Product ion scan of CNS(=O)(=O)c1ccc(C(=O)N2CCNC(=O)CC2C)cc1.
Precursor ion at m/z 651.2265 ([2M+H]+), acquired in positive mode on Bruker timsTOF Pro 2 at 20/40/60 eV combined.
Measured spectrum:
[69.034, 3] = C4H5O+;[70.065, 4] = C4H8N+;[111.092, 33] = C6H11N2+;[198.022, 20] = C8H8NO3S+;[241.064, 22] = C10H13N2O3S+;[258.090, 4] = C10H16N3O3S+;[326.117, 100] = C14H20N3O4S+
